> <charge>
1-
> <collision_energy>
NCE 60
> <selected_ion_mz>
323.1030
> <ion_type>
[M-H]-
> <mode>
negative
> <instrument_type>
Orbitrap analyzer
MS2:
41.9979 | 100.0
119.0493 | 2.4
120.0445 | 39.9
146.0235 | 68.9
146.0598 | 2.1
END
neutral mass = 324.1110
formula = C18H16N2O4
fragments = 146.0235 C8H4NO2-, 120.0445 C7H6NO-, 41.9979 CNO-
diagnostic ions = 41.9979 = cyanate
groups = lactam, alcohol, benzene ring
smiles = O=C1c2ccccc2C(O)N1CCN1C(=O)c2ccccc2C1O
